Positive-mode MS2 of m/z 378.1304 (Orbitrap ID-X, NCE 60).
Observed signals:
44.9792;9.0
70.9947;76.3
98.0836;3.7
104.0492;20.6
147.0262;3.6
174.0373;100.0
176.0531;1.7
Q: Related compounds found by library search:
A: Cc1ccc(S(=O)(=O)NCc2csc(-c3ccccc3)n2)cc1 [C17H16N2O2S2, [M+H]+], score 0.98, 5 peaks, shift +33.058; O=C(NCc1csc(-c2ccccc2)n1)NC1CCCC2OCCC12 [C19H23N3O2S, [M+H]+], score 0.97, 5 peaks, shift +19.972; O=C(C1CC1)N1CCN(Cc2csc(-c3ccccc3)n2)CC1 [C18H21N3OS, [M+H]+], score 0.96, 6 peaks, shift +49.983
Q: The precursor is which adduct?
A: [M+H]+
Q: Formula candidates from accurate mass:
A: C18H23N3O2S2 (-0.1 ppm), C17H23Cl2F2N3 (-1.6 ppm), C13H15F4N7O2 (+2.1 ppm), C15H24FN3O3S2 (-3.2 ppm); 56 CHNOPSFCl formulas within 5 ppm
Q: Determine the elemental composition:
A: C18H23N3O2S2
Q: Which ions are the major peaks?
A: 174.0373 C10H8NS+; 98.0836 C5H10N2+; 44.9792 CHS+
Q: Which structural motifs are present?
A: tertiary amine; sulfonamide; benzene ring; thiazole
Q: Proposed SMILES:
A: O=S(=O)(C1CC1)N1CCCN(Cc2csc(-c3ccccc3)n2)CC1
